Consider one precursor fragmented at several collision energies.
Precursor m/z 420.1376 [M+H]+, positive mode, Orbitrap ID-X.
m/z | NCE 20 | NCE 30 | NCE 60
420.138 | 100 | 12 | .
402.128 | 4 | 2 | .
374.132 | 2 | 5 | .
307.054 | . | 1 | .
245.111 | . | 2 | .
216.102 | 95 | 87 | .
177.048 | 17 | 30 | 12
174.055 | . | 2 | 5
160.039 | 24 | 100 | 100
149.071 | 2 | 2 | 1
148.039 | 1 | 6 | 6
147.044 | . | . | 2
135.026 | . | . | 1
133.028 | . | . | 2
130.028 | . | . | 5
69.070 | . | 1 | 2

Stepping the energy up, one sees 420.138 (C23H22N3O3S+) lose its lead to 160.039 (C9H6NO2+).
Which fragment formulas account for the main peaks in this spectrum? 216.102 C13H14NO2+, 177.048 C9H9N2S+, 160.039 C9H6NO2+
Which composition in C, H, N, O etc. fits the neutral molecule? C23H21N3O3S
Output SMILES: CC(C)CC(C(=O)Nc1nc(-c2ccccc2)cs1)N1C(=O)c2ccccc2C1=O
